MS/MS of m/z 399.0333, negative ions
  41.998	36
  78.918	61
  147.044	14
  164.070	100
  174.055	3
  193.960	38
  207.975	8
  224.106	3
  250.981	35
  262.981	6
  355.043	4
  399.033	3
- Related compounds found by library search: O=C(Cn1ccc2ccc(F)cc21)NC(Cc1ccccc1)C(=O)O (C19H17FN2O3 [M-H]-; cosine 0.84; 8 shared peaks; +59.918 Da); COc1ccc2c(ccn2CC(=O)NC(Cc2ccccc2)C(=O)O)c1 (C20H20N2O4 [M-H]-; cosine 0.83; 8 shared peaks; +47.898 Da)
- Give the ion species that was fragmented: [M-H]-
- Uncharged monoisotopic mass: 400.0423
- Molecular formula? C19H17BrN2O3
- Mass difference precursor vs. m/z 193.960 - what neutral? C11H11NO3
- How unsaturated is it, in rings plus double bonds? 12
- Which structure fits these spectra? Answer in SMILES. C(C(=O)NC(Cc1ccccc1)C(=O)O)n1ccc2c(Br)cccc21
- Instrument: Orbitrap ID-X
- Energy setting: NCE 30%
